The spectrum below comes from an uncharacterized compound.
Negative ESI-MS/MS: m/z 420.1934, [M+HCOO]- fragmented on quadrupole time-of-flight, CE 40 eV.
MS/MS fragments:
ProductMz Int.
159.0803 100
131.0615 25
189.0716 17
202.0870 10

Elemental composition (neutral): C23H25N3O2
Molecular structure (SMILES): CCn1c(CCNC(=O)C2CC23CCOc2ccccc23)nc2ccccc21
